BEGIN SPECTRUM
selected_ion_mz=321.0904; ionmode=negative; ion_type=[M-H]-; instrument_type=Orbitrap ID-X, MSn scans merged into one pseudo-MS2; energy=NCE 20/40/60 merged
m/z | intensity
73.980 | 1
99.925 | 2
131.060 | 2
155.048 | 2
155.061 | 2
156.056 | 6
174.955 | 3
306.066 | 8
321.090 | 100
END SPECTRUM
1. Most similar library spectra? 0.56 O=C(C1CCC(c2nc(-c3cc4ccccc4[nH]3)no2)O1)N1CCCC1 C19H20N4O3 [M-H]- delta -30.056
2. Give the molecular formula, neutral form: C18H15ClN4
3. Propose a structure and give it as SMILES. Cc1cc2c(cc1Cl)Nc1cc(-c3ccccc3)nnc1N2C
4. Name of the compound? 7-chloro-8,10-dimethyl-3-phenyl-5,10-dihydropyridazino[3,4-b]quinoxaline
